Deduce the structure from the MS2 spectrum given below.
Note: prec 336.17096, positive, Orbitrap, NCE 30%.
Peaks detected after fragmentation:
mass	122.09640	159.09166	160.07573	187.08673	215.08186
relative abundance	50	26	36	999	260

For [M+H]+ the neutral molecule weighs 336.17096 - 1.0073 = 335.1637.
Accurate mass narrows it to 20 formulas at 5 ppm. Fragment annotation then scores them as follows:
C11H23FN7O2P +0.6 ppm, 96%
C20H21N3O2 +0.9 ppm, 100%
C10H19F2N9O2 +2.1 ppm, 96%
C17H22FN3O3 -2.5 ppm, 100%
Candidate C20H21N3O2 preferred (+0.9 ppm, RDBE 12); candidates such as C17H22FN3O3 achieve the same coverage only with more heteroatom kinds.
Sub-formulas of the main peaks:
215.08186 C12H11N2O2+, loss of C8H11N
187.08673 C11H11N2O+, loss of C9H11NO
160.07573 C10H10NO+, loss of C10H12N2O
122.09640 C8H12N+, loss of C12H10N2O2
Annotated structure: N-(3,4-DIMETHYLPHENYL)-2-[3-(4-METHYLPHENYL)-5-OXO-2,5-DIHYDRO-1H-PYRAZOL-1-YL]ACETAMIDE (C20H21N3O2), Cc1ccc(NC(=O)Cn2[nH]c(-c3ccc(C)cc3)cc2=O)cc1C
